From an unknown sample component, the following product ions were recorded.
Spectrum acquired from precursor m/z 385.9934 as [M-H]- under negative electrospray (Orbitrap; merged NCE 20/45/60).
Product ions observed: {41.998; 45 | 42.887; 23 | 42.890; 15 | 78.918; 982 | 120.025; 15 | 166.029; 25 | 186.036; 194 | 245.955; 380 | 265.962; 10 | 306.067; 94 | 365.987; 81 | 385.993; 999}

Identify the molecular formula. C17H11BrFN3O2
Please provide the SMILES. O=C(Nc1cccnc1)c1cc(C(=O)c2c(F)cccc2Br)c[nH]1
Can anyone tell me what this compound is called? ERK5-IN-2
